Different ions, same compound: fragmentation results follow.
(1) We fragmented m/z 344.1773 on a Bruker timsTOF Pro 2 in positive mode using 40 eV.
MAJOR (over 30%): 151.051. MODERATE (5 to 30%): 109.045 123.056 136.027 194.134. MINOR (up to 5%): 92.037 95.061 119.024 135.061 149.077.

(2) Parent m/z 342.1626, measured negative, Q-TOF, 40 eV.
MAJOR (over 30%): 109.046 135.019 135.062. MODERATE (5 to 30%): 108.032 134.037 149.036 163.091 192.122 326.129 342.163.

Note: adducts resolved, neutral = 343.1700 from 344.1773 as [M+H]+, 343.1699 from 342.1626 as [M-H]-.
1. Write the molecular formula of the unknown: C19H22FN3O2
2. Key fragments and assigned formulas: from the [M+H]+ precursor, 194.134 C12H17FN+; 151.051 C7H7N2O2+; 136.027 C6H4N2O2+; 135.061 C9H8F+; 109.045 C7H6F+
3. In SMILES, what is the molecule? COc1ncccc1NC(=O)N1CCC(Cc2cccc(F)c2)CC1
